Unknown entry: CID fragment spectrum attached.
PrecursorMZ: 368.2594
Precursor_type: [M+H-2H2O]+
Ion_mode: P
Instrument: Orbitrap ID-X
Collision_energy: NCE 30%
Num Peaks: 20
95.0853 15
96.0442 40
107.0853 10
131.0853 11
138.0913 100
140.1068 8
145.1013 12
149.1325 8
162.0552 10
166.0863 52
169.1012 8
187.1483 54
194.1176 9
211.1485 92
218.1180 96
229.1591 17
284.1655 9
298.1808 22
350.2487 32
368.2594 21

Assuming [M+H-2H2O]+, subtracting the adduct gives 368.2594 + 35.0139 = 403.2733 Da for the neutral.
Candidates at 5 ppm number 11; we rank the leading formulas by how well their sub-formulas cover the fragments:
C24H37NO4 +2.5 ppm, 100%
C21H38FNO5 -0.4 ppm, 59%
C17H37N7O2S +0.8 ppm, 51%
Given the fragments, C24H37NO4 is the most plausible formula (+2.5 ppm; RDBE 7).
Candidate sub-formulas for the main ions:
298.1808 C19H24NO2+, loss of C5H10
284.1655 C18H22NO2+, loss of C6H12
229.1591 C16H21O+, loss of C8H13NO
218.1180 C13H16NO2+, loss of C11H18
211.1485 C16H19+, loss of C8H15NO2
149.1325 C11H17+, loss of C13H17NO2
107.0853 C8H11+, loss of C16H23NO2
96.0442 C5H6NO+, loss of C19H28O
Confirmed: COC1CC(=O)C23C(=O)NC(CC(C)C)C2C(C)C(C)=CC3C=C(C)CCC1O (C24H37NO4).
